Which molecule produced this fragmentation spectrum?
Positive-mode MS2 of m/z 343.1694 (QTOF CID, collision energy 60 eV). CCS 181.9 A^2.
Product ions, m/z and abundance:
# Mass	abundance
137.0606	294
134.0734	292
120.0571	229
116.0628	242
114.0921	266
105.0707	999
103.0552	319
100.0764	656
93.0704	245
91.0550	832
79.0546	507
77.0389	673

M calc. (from [M+H]+): 343.1694 - 1.0073 = 342.1621 Da
56 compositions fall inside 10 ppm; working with C16H26N2O4S (+2.3 ppm; RDBE 5).
Interpreting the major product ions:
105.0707 C8H9+, loss of C8H18N2O4S
100.0764 C5H10NO+, loss of C11H17NO3S; methylene-morpholinium
91.0550 C7H7+, loss of C9H20N2O4S
79.0546 C6H7+, loss of C10H20N2O4S
77.0389 C6H5+, loss of C10H22N2O4S; phenyl
Product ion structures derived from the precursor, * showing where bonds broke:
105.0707 *c1ccc(*)c(C)c1C
100.0764 *CN1CCOCC1
Correct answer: CCOc1ccc(S(=O)(=O)NCCN2CCOCC2)c(C)c1C with formula C16H26N2O4S
